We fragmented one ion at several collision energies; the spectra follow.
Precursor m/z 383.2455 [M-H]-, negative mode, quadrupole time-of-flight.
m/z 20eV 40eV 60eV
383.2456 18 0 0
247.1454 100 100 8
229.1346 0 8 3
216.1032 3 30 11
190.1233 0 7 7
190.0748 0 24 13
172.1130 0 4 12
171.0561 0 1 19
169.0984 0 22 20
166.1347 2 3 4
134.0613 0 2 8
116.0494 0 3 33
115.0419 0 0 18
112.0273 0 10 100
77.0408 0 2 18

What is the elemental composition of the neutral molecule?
C22H32N4O2
Which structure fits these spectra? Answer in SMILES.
C(NC(=O)c1ccccc1)(C(=O)N(C)Cc1cc(C(C)(C)C)[nH]n1)C(C)CC
